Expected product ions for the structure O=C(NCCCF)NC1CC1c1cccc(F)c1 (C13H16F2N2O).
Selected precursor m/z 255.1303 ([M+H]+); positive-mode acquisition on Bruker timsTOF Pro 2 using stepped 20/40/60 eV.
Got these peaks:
83.030 (6), 109.045 (67), 115.055 (30), 133.045 (18), 135.061 (40), 136.055 (3), 137.065 (4), 152.087 (100)
